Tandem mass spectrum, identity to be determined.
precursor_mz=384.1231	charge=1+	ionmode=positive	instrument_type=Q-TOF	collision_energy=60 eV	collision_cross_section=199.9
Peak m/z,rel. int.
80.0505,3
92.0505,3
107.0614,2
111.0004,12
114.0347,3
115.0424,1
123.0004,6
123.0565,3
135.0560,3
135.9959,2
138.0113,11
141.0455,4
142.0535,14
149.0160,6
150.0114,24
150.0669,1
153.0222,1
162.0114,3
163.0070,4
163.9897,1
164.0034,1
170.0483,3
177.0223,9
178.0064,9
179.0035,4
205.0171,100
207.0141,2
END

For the [M+H]+ case the neutral comes to 384.1231 - 1.0073 = 383.1158 Da.
Formula: C19H18ClN5O2, +2.4 ppm, RDBE 13 (one of 131 candidates at 10 ppm).
Top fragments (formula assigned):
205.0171 C10H6ClN2O+, loss of C9H13N3O
177.0223 C9H6ClN2+, loss of C10H13N3O2
162.0114 C9H5ClN+, loss of C10H14N4O2
141.0455 C9H5N2+, loss of C10H14ClN3O2
111.0004 C6H4Cl+, loss of C13H15N5O2
Taken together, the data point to CCn1cnc2c(c1=O)CCN(C(=O)c1cnn(-c3cccc(Cl)c3)c1)C2 (C19H18ClN5O2).
